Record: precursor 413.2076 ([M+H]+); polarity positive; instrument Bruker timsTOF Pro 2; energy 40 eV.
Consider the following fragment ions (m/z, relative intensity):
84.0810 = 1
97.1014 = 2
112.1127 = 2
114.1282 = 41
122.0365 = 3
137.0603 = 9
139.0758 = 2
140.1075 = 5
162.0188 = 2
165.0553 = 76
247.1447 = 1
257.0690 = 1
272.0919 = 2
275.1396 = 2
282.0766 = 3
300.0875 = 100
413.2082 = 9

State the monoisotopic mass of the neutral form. 412.1998
Elemental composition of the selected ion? C23H29N2O5+
Formula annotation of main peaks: 300.0875 C16H14NO5+; 165.0553 C9H9O3+; 114.1282 C7H16N+
Suggest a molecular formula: C23H28N2O5
How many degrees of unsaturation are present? 11
What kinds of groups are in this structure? amide; phenol; methoxy; benzene ring; piperidine
Identified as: N-[3-(3-ethylpiperidine-1-carbonyl)-4-hydroxyphenyl]-3,5-dimethoxybenzamide
Proposed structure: CCC1CCCN(C(=O)c2cc(NC(=O)c3cc(OC)cc(OC)c3)ccc2O)C1
